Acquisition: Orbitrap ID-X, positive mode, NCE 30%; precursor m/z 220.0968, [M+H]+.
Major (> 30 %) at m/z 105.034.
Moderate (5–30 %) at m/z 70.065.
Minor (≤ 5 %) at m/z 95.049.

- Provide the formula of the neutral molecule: C12H13NO3
- Fragment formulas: 105.034 C7H5O+; 70.065 C4H8N+
- SMILES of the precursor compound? O=C(O)C1CCCN1C(=O)c1ccccc1
- Name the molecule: 1-benzoylpyrrolidine-2-carboxylic acid
